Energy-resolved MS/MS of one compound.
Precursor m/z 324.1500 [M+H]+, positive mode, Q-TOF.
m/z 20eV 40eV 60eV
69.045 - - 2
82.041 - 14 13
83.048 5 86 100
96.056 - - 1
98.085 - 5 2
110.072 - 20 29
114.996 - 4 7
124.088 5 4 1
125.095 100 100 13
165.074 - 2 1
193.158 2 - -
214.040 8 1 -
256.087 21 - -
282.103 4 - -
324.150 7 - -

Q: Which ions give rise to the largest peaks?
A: 256.087 C9H14N5O2S+, 110.072 C5H8N3+, 82.041 C3H4N3+
Q: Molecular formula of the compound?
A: C14H21N5O2S
Q: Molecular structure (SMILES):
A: CC(C)n1cc(NS(=O)(=O)c2ccnn2CC2CCC2)cn1
Q: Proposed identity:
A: 1-(cyclobutylmethyl)-N-[1-(propan-2-yl)-1H-pyrazol-4-yl]-1H-pyrazole-5-sulfonamide
